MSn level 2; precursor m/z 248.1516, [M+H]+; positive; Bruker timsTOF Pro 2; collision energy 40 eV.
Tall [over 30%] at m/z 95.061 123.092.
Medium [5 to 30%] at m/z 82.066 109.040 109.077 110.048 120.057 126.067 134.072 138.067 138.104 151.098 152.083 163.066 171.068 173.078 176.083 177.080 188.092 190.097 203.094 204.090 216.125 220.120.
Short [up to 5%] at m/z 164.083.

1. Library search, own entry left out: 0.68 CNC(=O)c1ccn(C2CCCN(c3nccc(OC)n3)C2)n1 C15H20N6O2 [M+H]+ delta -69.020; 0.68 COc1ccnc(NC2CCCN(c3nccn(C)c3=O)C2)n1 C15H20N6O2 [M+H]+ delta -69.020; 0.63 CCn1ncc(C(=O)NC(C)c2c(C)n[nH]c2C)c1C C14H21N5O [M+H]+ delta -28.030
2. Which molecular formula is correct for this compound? C12H17N5O
3. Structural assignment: CCn1nc(C)c(Nc2nccc(OC)n2)c1C
4. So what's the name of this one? N-(1-ethyl-3,5-dimethyl-1H-pyrazol-4-yl)-4-methoxypyrimidin-2-amine
